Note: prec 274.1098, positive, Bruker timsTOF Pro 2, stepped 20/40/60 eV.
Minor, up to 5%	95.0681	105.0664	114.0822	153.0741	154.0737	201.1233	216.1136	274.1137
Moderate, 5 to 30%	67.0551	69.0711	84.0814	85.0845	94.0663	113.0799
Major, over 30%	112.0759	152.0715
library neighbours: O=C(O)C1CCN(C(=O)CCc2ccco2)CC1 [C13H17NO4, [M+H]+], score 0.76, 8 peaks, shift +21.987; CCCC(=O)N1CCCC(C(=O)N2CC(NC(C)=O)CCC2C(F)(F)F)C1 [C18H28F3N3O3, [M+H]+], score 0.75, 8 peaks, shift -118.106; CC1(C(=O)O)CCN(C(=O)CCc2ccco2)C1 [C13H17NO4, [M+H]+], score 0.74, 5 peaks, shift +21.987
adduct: [M+H-NH3]+
formula: C12H22N2O4S
groups: amide, sulfone, piperidine
smiles: CC(C)CS(=O)(=O)CC(=O)N1CCCC(C(N)=O)C1
name: 1-[2-(2-methylpropanesulfonyl)acetyl]piperidine-3-carboxamide
